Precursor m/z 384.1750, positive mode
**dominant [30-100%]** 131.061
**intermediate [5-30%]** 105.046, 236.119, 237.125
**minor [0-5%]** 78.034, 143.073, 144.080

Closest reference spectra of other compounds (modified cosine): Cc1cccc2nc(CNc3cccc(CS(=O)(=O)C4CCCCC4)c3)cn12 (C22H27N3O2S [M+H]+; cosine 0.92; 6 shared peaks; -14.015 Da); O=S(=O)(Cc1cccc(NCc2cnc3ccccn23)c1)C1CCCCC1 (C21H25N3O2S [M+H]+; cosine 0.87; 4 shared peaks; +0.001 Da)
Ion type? [M+H]+
Neutral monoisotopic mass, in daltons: 383.1667
Formulas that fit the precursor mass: C14H25N9S2 (+0.8 ppm), C21H25N3O2S (+2.5 ppm), C11H23F2N9O2S (+3.6 ppm), C12H25N5O9 (+6.5 ppm); 80 CHNOPSFCl formulas within 10 ppm
Which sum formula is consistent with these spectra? C21H25N3O2S
Assigned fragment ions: 236.119 C15H14N3+, 131.061 C8H7N2+
Which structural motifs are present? sulfone, aniline nitrogen, benzene ring, pyridine, imidazole
Structure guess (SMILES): O=S(=O)(Cc1cccc(NCc2cn3ccccc3n2)c1)C1CCCCC1
MS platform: Bruker timsTOF Pro 2
Collision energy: 40 eV
Collision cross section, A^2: 188.8
